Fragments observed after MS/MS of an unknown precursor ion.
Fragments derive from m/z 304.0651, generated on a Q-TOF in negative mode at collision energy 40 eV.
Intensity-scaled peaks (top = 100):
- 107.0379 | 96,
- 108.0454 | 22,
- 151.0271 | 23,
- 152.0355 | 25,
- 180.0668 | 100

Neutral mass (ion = [M-H]-): 304.0651 + 1.0073 = 305.0724 Da.
We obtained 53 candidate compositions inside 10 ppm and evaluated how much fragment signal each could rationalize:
C13H9F2N5O2 -0.2 ppm, 100%
C15H15NO4S +0.6 ppm, 100%
C8H15N7O2S2 -1.6 ppm, 100%
C11H15NO9 -7.6 ppm, 100%
Although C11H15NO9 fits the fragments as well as C15H15NO4S does, the formula is C15H15NO4S (+0.6 ppm, RDBE 9).
Can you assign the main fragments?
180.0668 C9H10NO3-, loss of C6H4OS
152.0355 C7H6NO3-, loss of C8H8OS
151.0271 C7H5NO3-, loss of C8H9OS
108.0454 C6H6NO-, loss of C9H8O3S
107.0379 C6H5NO-, loss of C9H9O3S
Structural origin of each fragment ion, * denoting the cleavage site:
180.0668 *Nc1ccc(C(=O)OCC)cc1O
152.0355 *Nc1ccc(C(=O)O*)cc1O
151.0271 *Nc1ccc(C(=O)O*)cc1O
108.0454 *Nc1ccc(*)cc1O
The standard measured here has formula C15H15NO4S and structure CCOC(=O)c1ccc(NC(=O)Cc2ccsc2)c(O)c1.
